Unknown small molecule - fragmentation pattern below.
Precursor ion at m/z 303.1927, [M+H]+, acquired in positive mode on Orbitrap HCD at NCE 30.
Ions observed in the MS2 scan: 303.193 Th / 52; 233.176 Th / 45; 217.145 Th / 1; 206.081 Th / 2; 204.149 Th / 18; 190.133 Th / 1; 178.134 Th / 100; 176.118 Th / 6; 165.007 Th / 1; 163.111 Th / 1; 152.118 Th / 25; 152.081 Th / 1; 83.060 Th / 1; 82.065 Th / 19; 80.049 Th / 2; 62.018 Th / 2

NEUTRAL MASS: 302.1855
PRECURSOR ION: C15H23N6O+
FRAGMENTS: 233.176 C13H21N4+; 204.149 C12H18N3+; 178.134 C10H16N3+; 152.118 C8H14N3+; 82.065 C5H8N+
FORMULA: C15H22N6O
RDBE: 8
GROUPS: tertiary amine; aniline nitrogen; piperazine
NAME: 3-tert-butyl-6-{4-[(1,2,4-oxadiazol-3-yl)methyl]piperazin-1-yl}pyridazine
SMILES: c1nc(CN2CCN(c3ccc(C(C)(C)C)nn3)CC2)no1
